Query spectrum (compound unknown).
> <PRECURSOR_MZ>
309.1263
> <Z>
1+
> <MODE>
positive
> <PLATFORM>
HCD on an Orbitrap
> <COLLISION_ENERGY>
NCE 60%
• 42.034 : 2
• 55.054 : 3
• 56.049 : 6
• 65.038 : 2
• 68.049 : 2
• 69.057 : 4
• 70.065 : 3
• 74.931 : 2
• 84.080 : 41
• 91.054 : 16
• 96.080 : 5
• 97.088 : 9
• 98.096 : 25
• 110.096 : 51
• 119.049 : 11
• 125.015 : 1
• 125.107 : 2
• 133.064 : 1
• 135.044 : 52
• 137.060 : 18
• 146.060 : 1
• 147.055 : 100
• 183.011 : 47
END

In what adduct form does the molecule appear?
[M+H]+
Formula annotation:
C15H20N2O3S
Candidate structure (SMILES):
O=S(=O)(c1ccc2c(c1)CCO2)N1CC(N2CCCC2)C1
